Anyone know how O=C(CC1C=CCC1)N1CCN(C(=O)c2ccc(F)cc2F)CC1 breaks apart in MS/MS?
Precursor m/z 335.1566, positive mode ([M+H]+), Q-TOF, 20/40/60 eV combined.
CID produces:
Abundant (over 30%):
335.157 [C18H21F2N2O2+] / 227.100 [C11H13F2N2O+] / 141.015 [C7H3F2O+]
Less abundant (5 to 30%):
184.057 [C9H8F2NO+] / 165.055 / 113.020 [C6H3F2+] / 81.070 [C6H9+] / 67.054 [C5H7+]
Low abundance (up to 5%):
210.073 [C11H10F2NO+] / 79.054 [C6H7+]
